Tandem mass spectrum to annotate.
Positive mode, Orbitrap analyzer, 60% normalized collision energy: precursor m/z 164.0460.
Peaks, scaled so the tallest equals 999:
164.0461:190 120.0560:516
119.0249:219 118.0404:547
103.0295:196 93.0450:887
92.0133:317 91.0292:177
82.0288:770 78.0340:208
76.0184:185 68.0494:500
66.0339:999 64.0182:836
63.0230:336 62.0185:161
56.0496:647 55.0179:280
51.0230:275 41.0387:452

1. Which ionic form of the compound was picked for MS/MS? [M+H]+
2. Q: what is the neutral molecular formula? C7H5N3O2
3. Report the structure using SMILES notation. O=C(O)c1ccc2cncnn12
